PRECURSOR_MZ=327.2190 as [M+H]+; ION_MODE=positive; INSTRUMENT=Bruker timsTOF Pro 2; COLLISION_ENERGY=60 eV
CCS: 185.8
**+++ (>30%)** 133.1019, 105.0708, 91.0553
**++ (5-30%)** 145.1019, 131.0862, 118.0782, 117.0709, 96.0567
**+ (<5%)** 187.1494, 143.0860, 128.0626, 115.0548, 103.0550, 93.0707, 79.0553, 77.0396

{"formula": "C19H26N4O", "smiles": "CC(C)c1ccc(C2(C(=O)NC(C)c3nc[nH]n3)CCCC2)cc1"}
